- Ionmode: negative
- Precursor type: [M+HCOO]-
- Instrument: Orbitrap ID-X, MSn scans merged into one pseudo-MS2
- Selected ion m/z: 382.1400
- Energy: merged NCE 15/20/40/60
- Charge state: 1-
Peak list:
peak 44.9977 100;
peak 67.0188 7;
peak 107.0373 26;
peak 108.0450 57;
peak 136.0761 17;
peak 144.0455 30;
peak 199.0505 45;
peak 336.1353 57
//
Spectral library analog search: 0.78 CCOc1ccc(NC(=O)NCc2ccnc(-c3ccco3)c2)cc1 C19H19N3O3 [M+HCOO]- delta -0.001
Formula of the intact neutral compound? C19H19N3O3
Structural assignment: CCOc1ccccc1NC(=O)NCc1ccc(-c2ccco2)nc1
